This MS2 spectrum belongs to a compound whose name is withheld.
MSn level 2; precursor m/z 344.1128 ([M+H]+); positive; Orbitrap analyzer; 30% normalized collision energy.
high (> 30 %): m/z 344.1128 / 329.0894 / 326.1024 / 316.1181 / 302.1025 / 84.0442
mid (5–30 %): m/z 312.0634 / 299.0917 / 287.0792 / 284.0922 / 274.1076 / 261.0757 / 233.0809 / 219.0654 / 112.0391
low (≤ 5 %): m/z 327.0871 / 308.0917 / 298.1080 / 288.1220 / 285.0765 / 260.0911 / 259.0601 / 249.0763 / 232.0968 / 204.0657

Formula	C18H17NO6
Groups	ketone; phenol; benzene ring
Smiles	CC(=O)c1c(O)c(C)c(O)c2c1OC1=CC(=O)C(=C(C)N)C(=O)C12C
Name	Usenamine A
